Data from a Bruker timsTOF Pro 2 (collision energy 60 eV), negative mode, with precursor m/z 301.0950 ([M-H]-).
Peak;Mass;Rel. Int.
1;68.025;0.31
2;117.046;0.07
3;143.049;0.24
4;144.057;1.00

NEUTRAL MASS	302.1015
FORMULA	C14H14N4O4
PRECURSOR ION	C14H13N4O4-
FRAGMENTS	144.057 C8H6N3-, 68.025 C2H2N3-
SMILES	O=C(O)C1COCCN1C(=O)c1ccc(-n2cncn2)cc1
